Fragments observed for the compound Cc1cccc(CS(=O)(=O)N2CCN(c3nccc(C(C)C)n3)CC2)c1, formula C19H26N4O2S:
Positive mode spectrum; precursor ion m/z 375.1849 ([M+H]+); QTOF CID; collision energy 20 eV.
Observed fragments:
mz <- c(105.071, 164.119, 205.146, 311.224, 375.185)
intensity <- c(58, 9, 34, 62, 100)
ion <- c("C8H9+", "C9H14N3+", "C11H17N4+", NA, "C19H27N4O2S+")
Collision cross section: 187.2
